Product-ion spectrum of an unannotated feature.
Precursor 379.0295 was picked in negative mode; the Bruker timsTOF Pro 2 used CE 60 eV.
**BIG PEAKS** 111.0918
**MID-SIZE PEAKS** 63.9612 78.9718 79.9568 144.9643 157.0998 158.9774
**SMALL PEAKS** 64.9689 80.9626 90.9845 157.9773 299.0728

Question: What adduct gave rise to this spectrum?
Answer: [M-H]-
Question: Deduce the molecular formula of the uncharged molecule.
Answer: C14H18Cl2N2O4S
Question: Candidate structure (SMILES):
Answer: O=C(O)CN1CCC(NS(=O)(=O)Cc2cc(Cl)cc(Cl)c2)CC1
Question: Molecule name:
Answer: 2-{4-[(3,5-dichlorophenyl)methanesulfonamido]piperidin-1-yl}acetic acid
